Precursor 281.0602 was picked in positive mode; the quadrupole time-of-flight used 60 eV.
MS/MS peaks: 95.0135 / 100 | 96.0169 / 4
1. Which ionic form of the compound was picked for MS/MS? [M+H]+
2. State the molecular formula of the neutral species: C12H12N2O4S
3. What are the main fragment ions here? 95.0135 C5H3O2+
4. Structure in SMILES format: CCOC(=O)Cc1csc(NC(=O)c2ccco2)n1
